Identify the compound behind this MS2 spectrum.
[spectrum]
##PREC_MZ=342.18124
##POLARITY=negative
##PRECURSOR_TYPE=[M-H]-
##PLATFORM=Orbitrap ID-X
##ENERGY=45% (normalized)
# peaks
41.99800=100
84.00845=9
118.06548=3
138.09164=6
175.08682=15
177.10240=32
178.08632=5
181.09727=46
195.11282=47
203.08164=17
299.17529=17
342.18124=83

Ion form [M-H]-; neutral M computed as 342.18124 + 1.0073 = 343.1885.
Within 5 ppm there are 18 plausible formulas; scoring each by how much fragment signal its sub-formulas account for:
C13H26N7O2P -0.1 ppm, 94%
C12H22FN9O2 +1.4 ppm, 94%
C9H23F2N9O3 -2.0 ppm, 78%
C19H25N3O3 -3.1 ppm, 100%
Top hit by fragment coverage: C19H25N3O3 [-3.1 ppm, RDBE 9]
Subformula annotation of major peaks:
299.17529 C18H23N2O2-, loss of isocyanic acid (CHNO)
203.08164 C11H11N2O2-, loss of C8H13NO
195.11282 C10H15N2O2-, loss of C9H9NO
181.09727 C9H13N2O2-, loss of C10H11NO
177.10240 C10H13N2O-, loss of C9H11NO2
175.08682 C10H11N2O-, loss of C9H13NO2
138.09164 C8H12NO-, loss of C11H12N2O2
84.00845 C3H2NO2-, loss of C16H22N2O
41.99800 CNO-, loss of C18H24N2O2; cyanate
This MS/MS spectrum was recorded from Cc1ccc(CNC(=O)CN2C(=O)NC3(CCCCC3C)C2=O)cc1, which has the formula C19H25N3O3.
